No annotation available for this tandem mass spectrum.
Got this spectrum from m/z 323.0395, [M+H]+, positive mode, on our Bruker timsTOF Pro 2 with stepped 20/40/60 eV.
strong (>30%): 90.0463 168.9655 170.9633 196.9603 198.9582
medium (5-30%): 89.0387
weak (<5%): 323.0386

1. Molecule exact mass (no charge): 322.0317
2. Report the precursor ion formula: C14H16BrN2O2+
3. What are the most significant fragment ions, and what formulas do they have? 196.9603 C8H6BrO+, 168.9655 C7H6Br+, 90.0463 C7H6+, 89.0387 C7H5+
4. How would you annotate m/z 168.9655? C7H6Br+
5. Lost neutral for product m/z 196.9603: C6H10N2O
6. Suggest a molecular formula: C14H15BrN2O2
7. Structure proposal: Cc1ccc(Br)cc1C(=O)N(C)c1c(C)noc1C
8. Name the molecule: 5-bromo-N-(3,5-dimethyl-1,2-oxazol-4-yl)-N,2-dimethylbenzamide
